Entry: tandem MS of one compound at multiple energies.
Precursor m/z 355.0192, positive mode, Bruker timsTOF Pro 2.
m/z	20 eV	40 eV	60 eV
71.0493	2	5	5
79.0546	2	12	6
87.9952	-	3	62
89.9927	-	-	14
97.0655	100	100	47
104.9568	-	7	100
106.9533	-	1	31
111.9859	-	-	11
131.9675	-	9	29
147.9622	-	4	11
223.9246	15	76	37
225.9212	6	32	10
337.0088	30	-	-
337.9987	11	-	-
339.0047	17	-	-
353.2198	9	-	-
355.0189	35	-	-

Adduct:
[M+H]+
For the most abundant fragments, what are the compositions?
337.0088 C11H14ClN2O4S2+, 223.9246 C5H3ClNO3S2+, 131.9675 C4H3ClNS+, 97.0655 C6H9O+, 79.0546 C6H7+
What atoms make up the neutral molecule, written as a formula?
C11H15ClN2O5S2
Please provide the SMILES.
NS(=O)(=O)c1sc(Cl)cc1C(=O)NCC(O)C1CCCO1
Proper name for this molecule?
5-chloro-N-[2-hydroxy-2-(oxolan-2-yl)ethyl]-2-sulfamoylthiophene-3-carboxamide
